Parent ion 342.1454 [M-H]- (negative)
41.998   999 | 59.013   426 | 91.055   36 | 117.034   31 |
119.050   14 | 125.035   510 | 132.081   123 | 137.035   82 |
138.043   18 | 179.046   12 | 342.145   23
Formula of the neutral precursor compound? C18H21N3O4
Write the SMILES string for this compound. Cc1[nH]c(=O)[nH]c(=O)c1CCC(=O)N1CCOCC1c1ccccc1
What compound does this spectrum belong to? 6-methyl-5-[3-oxo-3-(3-phenylmorpholin-4-yl)propyl]-1,2,3,4-tetrahydropyrimidine-2,4-dione
MS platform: Orbitrap ID-X
Energy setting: 45% (normalized)
